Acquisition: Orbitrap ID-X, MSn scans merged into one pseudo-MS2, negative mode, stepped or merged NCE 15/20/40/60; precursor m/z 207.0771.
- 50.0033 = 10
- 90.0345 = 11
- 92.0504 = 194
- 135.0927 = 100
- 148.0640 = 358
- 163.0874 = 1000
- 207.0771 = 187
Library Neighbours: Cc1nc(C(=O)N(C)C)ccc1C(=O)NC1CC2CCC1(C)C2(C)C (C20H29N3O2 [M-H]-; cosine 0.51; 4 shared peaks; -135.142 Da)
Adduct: [M-H]-
Neutral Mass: 208.0848
Formula: C10H12N2O3
Rdbe: 6
Smiles: Cc1nc(C(=O)N(C)C)ccc1C(=O)O
